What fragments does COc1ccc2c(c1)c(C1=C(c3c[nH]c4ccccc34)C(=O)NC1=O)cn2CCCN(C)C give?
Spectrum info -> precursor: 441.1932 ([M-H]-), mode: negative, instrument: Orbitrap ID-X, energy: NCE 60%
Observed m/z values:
41.9981=5, 116.0500=13, 269.0713=26, 295.0743=5, 296.0825=13, 297.0662=9, 312.0771=27, 323.0691=16, 339.0640=100, 340.0717=98, 354.0875=15, 355.0956=12
